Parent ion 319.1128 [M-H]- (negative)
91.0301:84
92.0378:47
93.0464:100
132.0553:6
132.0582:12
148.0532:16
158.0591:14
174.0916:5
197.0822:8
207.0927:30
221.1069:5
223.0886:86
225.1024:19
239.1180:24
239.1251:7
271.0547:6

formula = C16H20N2O3S
fragments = 271.0547 C14H11N2O2S-, 93.0464 C5H5N2-, 92.0378 C5H4N2-, 91.0301 C5H3N2-
smiles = COc1ccc(S(=O)(=O)Nc2cccnc2)cc1C(C)(C)C
name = 3-tert-butyl-4-methoxy-N-(pyridin-3-yl)benzene-1-sulfonamide
instrument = Bruker timsTOF Pro 2
collision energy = 60 eV
ccs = 175.4
